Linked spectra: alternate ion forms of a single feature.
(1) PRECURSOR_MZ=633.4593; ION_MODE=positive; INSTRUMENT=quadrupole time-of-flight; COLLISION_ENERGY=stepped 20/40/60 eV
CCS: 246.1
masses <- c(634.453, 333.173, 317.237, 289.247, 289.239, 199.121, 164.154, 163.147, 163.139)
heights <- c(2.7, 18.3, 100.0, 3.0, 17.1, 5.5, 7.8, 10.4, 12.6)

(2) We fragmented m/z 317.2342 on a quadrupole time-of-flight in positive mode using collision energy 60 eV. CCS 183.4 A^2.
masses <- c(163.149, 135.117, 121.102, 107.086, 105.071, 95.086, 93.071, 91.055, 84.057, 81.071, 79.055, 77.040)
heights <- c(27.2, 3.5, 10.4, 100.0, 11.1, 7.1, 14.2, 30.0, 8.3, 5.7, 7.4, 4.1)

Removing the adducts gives 316.2260 from 633.4593 as [2M+H]+, 316.2269 from 317.2342 as [M+H]+.
Q: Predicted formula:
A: C18H28N4O
Q: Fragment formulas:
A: from the [2M+H]+ precursor, 317.237 C18H29N4O+, 289.239 C17H29N4+, 163.147 C12H19+
Q: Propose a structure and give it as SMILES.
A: CN(Cc1nncn1C)C(=O)C12CC3CC(C)(CC(C)(C3)C1)C2
